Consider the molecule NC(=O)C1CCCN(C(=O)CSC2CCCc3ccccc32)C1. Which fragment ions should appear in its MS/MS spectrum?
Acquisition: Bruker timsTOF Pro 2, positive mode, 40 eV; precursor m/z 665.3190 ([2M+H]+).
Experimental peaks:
mass_to_charge <- c(131.085, 186.057, 203.085, 205.077)
rel <- c(0.32, 0.11, 1.00, 0.05)
label <- c("C10H11+", "C8H12NO2S+", NA, NA)
Collision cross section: 242.4
